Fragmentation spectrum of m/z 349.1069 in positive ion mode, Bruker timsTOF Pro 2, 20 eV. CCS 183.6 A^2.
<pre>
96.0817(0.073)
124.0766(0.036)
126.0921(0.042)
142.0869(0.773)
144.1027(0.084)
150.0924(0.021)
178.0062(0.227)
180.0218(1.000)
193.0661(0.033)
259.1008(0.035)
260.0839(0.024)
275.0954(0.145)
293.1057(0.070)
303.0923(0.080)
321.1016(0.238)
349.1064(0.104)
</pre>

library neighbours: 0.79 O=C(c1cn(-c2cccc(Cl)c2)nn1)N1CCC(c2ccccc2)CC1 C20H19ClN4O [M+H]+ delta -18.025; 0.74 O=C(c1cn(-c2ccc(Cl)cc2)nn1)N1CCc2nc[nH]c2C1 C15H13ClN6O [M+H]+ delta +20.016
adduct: [M+H]+
formula: C16H17ClN4O3
groups: carboxylic acid, amide, benzene ring, piperidine, aryl chloride
smiles: C1C(C)C(C(=O)O)CCN1C(=O)c1cn(-c2cccc(Cl)c2)nn1
